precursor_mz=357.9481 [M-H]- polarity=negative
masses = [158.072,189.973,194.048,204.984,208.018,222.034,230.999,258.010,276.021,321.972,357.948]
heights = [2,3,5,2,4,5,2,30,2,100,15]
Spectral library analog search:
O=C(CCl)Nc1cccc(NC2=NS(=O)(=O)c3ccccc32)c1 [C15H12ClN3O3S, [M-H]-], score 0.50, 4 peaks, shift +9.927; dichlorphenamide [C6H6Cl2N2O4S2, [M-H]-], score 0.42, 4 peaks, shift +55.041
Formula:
C9H11Cl2N3O4S2
Unsaturation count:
5
2D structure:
CN1C(CCl)Nc2cc(Cl)c(S(N)(=O)=O)cc2S1(=O)=O
Record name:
methyclothiazide
Which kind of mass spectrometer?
Orbitrap ID-X
CE:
NCE 20
